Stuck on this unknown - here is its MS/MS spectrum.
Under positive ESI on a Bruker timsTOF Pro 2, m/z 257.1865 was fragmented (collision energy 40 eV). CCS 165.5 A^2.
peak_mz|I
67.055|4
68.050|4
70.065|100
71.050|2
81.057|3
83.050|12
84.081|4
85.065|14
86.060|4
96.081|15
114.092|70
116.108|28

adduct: [M+H]+
formula: C13H24N2O3
smiles: N1(C(=O)CNCC2CCCO2)C(C)COCC1C
name: 1-(3,5-dimethylmorpholin-4-yl)-2-{[(oxolan-2-yl)methyl]amino}ethan-1-one
